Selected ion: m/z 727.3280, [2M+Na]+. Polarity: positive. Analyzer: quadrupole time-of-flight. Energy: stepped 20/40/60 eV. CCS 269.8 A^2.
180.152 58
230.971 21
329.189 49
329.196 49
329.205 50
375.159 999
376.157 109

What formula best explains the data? C15H24N6O2S. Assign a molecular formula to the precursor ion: C30H48N12NaO4S2+. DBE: 7. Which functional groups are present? tertiary amine, sulfonamide, piperidine, pyrazole. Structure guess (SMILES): CN1CCCC(CNS(=O)(=O)c2cnn(C)c2)C1c1ccnn1C.
